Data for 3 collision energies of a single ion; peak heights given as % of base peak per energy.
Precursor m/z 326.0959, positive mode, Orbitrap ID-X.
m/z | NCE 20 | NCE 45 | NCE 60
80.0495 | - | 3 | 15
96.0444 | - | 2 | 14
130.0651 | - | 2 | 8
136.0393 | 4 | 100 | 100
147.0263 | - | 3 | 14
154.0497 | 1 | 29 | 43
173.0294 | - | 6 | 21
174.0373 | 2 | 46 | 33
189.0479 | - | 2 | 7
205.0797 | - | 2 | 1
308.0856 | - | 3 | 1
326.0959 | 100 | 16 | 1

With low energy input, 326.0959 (C17H16N3O2S+) is the prominent product ion; with high energy input, 136.0393 (C7H6NO2+) is.
Adduct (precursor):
[M+H]+
Which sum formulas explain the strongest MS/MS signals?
174.0373 C10H8NS+; 173.0294 C10H7NS+; 136.0393 C7H6NO2+; 96.0444 C5H6NO+; 80.0495 C5H6N+
What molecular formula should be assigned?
C17H15N3O2S
Structure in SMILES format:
N(Cc1cncc(-c2ccsc2)c1)C(=O)c1cccnc1OC
